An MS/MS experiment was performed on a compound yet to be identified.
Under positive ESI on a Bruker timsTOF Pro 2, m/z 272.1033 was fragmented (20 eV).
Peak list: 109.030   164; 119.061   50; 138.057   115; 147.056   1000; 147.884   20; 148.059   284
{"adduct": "[M+H]+", "neutral_mass": "271.0957", "precursor_ion": "C14H14N3O3+", "fragments": "147.056 C8H7N2O+, 138.057 C7H8NO2+, 119.061 C7H7N2+, 109.030 C6H5O2+", "formula": "C14H13N3O3", "rdbe": "10", "groups": "amide; benzene ring; furan; imidazole", "smiles": "O=C(NCc1ccc2[nH]c(=O)[nH]c2c1)c1occc1C", "name": "3-methyl-N-[(2-oxo-2,3-dihydro-1H-1,3-benzodiazol-5-yl)methyl]furan-2-carboxamide"}
